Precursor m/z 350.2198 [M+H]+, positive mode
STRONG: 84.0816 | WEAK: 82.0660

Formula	C17H27N5O3
Rdbe	7
Groups	amide, tertiary amine, piperazine, pyrrolidine, pyrazole
Name	(2R)-1-(5-ethoxy-1H-pyrazole-3-carbonyl)-2-methyl-4-[(2R)-1-methylpyrrolidine-2-carbonyl]piperazine
Smiles	CCOc1cc(C(=O)N2CCN(C(=O)C3CCCN3C)CC2C)n[nH]1
Instrument	Bruker timsTOF Pro 2
Collision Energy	40 eV
Ccs	180.5
